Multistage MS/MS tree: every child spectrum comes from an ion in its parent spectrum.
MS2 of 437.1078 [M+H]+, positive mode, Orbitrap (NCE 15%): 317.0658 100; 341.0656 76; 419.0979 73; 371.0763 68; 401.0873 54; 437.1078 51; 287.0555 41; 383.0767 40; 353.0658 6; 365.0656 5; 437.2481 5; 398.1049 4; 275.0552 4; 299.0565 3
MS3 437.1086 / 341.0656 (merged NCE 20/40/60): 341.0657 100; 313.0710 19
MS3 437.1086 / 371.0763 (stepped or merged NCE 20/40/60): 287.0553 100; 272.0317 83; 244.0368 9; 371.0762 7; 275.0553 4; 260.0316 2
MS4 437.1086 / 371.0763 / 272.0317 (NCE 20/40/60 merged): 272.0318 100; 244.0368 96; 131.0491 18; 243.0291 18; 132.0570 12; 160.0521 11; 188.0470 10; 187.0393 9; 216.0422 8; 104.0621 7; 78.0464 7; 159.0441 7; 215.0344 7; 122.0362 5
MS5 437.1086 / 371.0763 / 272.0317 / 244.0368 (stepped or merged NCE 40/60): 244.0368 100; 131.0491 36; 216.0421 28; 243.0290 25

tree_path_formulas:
C20H21O11+, minus C2H8O4 gives C18H13O7+
C20H21O11+, minus CH6O3 gives C19H15O8+, minus C5H7O2 gives C14H8O6+, minus CO gives C13H8O5+
Best-fit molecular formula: C20H20O11
Which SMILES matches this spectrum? c1cc2c(=O)c3c(O)c(C4OC(CO)C(O)C(O)C4O)c(O)cc3oc2c(OC)c1O
Identified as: Irisxanthone
